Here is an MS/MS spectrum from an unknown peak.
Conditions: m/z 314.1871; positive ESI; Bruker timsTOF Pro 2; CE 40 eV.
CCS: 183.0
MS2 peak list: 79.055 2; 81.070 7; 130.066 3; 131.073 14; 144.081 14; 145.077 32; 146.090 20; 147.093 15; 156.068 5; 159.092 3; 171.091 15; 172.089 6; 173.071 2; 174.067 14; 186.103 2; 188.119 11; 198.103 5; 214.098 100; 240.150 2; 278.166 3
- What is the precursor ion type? [M+H]+
- List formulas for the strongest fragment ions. 214.098 C12H12N3O+; 188.119 C11H14N3+; 174.067 C9H8N3O+; 171.091 C11H11N2+; 81.070 C6H9+
- Peak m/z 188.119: C11H14N3+
- Identify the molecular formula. C18H23N3O2
- Anyone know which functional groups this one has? amide, alcohol, benzene ring, pyrazole
- Translate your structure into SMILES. Cc1ccc(-n2nc(NC(=O)C(C)(O)C3CCC3)cc2C)cc1
- What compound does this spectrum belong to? 2-cyclobutyl-2-hydroxy-N-[5-methyl-1-(4-methylphenyl)-1H-pyrazol-3-yl]propanamide
